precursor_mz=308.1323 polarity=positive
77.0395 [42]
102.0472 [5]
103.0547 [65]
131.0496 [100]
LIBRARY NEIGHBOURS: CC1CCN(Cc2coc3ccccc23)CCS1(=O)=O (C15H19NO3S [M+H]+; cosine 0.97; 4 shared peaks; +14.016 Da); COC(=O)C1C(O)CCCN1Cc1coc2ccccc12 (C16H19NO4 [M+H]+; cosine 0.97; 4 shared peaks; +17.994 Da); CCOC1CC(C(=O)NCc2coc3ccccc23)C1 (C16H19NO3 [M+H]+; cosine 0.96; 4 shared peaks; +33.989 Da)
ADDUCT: [M+H]+
CANDIDATE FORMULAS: C11H16F3N5O2 (-1.9 ppm), C16H21NO3S (+2.6 ppm), C13H20ClF2N3O (-4.1 ppm), C13H19F2NO5 (+6.2 ppm); 31 CHNOPSFCl formulas within 10 ppm
FORMULA: C16H21NO3S
SMILES: CC1(C)CCN(Cc2coc3ccccc23)CCS1(=O)=O
INSTRUMENT: Bruker timsTOF Pro 2
COLLISION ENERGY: 60 eV
CCS: 168.3
